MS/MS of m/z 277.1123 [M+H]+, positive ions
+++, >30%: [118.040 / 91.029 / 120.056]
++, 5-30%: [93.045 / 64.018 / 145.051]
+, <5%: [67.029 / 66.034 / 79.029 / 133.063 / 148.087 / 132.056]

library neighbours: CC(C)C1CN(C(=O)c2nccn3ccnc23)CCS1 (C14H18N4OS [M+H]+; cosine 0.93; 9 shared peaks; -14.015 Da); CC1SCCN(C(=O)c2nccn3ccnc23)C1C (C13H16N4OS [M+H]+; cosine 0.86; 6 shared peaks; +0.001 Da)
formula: C13H16N4OS
rdbe: 8
smiles: S1C(C)CN(C(=O)c2nccn3ccnc23)CC1C
instrument: Bruker timsTOF Pro 2
collision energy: 60 eV
ccs: 161.5
